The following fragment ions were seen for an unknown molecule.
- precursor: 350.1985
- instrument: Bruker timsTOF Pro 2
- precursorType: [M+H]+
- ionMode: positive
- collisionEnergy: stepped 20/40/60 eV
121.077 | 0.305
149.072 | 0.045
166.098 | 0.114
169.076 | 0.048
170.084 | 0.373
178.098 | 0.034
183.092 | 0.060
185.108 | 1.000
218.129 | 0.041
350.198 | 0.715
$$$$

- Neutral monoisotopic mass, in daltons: 349.1903
- Precursor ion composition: C20H24N5O+
- The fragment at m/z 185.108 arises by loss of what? C8H11N3O
- Provide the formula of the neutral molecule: C20H23N5O
- Double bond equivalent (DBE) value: 12
- Functional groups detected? amide; aniline nitrogen; benzene ring; pyridine; pyrrolidine; imidazole
- What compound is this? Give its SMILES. Cc1ccc2[nH]c(C3CCCN3C(=O)c3cc(N(C)C)ccn3)nc2c1
